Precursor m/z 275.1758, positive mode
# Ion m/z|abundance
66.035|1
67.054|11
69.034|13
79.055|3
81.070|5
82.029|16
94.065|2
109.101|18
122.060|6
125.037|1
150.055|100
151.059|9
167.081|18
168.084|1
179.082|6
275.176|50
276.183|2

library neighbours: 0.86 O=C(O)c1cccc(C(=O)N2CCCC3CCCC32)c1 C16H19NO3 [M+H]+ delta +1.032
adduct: [M+H-H2O]+
candidate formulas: C16H24N2O3 (+1.4 ppm), C13H25FN2O4 (-2.6 ppm), C11H25ClN6O (+4.3 ppm); 13 CHNOPSFCl formulas within 10 ppm
formula: C16H24N2O3
fragments: 167.081 C8H11N2O2+, 150.055 C8H8NO2+, 109.101 C8H13+
smiles: c1(C2CC2)onc(C)c1C(=O)NCC(O)C1CCCCC1
name: N-(2-cyclohexyl-2-hydroxyethyl)-5-cyclopropyl-3-methyl-1,2-oxazole-4-carboxamide
instrument: Bruker timsTOF Pro 2
collision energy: stepped 20/40/60 eV
ccs: 166.5
